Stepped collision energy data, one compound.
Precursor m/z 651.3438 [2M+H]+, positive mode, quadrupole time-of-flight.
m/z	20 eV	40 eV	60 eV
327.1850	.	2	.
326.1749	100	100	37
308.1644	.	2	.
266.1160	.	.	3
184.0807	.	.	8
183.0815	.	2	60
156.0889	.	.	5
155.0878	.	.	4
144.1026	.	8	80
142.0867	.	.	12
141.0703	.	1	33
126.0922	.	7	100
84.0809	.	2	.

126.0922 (C7H12NO+) becomes the base peak at high energy, while 326.1749 (C20H24NO3+) holds that role at low energy.
fragments	326.1749 C20H24NO3+, 183.0815 C13H11O+, 144.1026 C7H14NO2+, 142.0867 C7H12NO2+, 141.0703 C11H9+, 126.0922 C7H12NO+
formula	C20H23NO3
smiles	C1C(CC(=O)O)CCCN1C(=O)CCc1cccc2ccccc12
